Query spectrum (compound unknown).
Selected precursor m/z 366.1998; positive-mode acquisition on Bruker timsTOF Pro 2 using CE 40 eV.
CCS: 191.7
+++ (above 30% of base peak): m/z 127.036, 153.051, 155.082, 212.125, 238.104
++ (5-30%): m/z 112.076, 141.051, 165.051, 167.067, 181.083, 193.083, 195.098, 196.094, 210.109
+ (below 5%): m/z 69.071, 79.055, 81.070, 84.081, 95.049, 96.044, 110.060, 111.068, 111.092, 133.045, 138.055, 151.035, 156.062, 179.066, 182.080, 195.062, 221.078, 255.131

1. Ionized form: [M+H]+
2. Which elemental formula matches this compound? C19H25F2N3O2
3. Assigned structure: Fc1cc(F)cc(CC2CCN(C(=O)NCC3(C)CCC(=O)N3)CC2)c1
